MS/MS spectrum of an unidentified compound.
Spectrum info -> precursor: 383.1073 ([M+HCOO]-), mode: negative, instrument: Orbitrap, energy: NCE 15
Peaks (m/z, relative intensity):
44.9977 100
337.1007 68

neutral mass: 338.1089
precursor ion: C20H19N2O4S-
formula: C19H18N2O2S
smiles: CC(Oc1ccccc1)C(=O)NCc1ccnc(-c2ccsc2)c1
